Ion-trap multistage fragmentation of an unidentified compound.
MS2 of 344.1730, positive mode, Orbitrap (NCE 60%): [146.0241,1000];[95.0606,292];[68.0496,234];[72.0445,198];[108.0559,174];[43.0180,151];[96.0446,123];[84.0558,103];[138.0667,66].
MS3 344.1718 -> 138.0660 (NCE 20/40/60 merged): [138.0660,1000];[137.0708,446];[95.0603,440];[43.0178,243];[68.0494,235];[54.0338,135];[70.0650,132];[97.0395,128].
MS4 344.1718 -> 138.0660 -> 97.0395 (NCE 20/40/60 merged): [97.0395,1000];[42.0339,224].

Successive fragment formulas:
C17H22N5O3+ -(C11H14N2O2)-> C6H8N3O+ -(C2H3N)-> C4H5N2O+
1. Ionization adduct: [M+H]+
2. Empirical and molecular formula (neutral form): C17H21N5O3
3. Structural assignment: c1cc(NC(=O)N2CCC(c3noc(C)n3)C2)ccc1C(=O)N(C)C
